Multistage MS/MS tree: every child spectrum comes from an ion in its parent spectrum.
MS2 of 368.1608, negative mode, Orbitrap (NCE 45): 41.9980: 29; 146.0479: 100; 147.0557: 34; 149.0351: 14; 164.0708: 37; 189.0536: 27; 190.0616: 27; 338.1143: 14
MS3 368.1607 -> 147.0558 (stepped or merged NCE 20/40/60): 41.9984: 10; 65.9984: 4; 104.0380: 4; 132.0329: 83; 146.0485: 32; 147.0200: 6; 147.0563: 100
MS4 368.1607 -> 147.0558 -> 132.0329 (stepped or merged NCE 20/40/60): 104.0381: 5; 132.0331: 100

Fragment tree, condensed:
C20H22N3O4- -(C12H15NO3)-> C8H7N2O- -(CH3)-> C7H4N2O-
1. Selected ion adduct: [M-H]-
2. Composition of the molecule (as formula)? C20H23N3O4
3. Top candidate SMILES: COc1cc(C)c(C(C)NC(=O)c2ccc3[nH]c(=O)n(C)c3c2)cc1OC
